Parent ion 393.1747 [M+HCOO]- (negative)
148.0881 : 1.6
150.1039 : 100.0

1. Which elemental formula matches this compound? C18H22F2N4O
2. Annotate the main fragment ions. 150.1039 C8H12N3-
3. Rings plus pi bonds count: 9
4. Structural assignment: CC(CNC(=O)N1CCC(c2c[nH]cn2)CC1)c1ccc(F)cc1F
5. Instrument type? Bruker timsTOF Pro 2
6. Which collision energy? 40 eV
7. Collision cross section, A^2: 189.3
